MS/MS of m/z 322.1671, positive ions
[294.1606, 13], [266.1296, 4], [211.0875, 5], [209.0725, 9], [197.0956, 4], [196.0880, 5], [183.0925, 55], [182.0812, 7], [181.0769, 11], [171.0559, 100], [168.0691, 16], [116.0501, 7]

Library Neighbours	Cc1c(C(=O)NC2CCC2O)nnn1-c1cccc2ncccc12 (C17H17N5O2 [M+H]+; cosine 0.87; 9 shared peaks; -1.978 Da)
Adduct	[M+H]+
Neutral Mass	321.1590
Formula	C18H19N5O
Rdbe	12
Groups	amide, benzene ring, pyridine
Smiles	c1ccnc2cccc(-n3nnc(C(=O)NCC4CCC4)c3C)c12
Instrument	Bruker timsTOF Pro 2
Collision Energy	stepped 20/40/60 eV
Ccs	191.7
